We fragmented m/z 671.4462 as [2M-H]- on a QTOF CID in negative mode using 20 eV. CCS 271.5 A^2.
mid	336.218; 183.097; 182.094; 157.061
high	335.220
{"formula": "C16H28N6O2", "fragments": "335.220 C16H27N6O2-; 182.094 C8H12N3O2-", "smiles": "Cn1nc(C(C)(C)C)cc1NC(=O)NC1CCN(CC(N)=O)CC1"}
